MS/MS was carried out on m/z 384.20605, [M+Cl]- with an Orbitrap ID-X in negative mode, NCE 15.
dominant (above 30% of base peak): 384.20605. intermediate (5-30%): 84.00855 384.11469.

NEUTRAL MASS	349.2365
CANDIDATE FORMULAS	C19H31N3O3 (+0.3 ppm), C17H33F2N3S (+0.9 ppm), C12H31N9OS (-1.7 ppm), C17H36NO4P (-4.4 ppm); 9 CHNOPSFCl formulas within 5 ppm
FORMULA	C19H31N3O3
SMILES	C1(C(C)(C)CNC(=O)NC2CCN(C(=O)C3CC3)CC2)=CCOCC1
